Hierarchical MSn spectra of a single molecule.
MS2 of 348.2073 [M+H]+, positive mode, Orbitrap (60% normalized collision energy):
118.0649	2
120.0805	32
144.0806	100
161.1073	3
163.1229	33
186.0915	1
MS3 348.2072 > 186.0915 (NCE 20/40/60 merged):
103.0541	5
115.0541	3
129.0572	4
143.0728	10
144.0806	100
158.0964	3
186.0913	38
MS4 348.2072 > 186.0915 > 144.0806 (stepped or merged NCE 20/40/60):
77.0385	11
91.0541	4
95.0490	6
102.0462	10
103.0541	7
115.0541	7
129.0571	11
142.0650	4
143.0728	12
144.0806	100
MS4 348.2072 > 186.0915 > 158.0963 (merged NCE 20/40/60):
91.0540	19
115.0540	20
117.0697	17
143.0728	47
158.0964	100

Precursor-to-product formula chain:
C22H26N3O+ -(C10H14N2)-> C12H12NO+ -(C2H2O)-> C10H10N+
C22H26N3O+ -(C10H14N2)-> C12H12NO+ -(CO)-> C11H12N+
Formula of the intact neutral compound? C22H25N3O. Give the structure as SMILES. Cn1ccc2cc(CCC(=O)N3CCN(c4ccccc4)CC3)ccc21. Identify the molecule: 3-(1-METHYL-1H-INDOL-5-YL)-1-(4-PHENYLPIPERAZIN-1-YL)PROPAN-1-ONE.
